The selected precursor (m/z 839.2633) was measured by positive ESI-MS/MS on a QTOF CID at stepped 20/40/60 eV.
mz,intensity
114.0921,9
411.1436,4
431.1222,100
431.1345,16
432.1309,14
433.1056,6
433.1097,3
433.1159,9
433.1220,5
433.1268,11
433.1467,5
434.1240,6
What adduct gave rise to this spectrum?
[2M+Na]+
Top-ranked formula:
C22H21ClN4O2
Structure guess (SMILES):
Cc1noc(C)c1CCC(=O)Nc1nc2ccccc2n1Cc1ccc(Cl)cc1
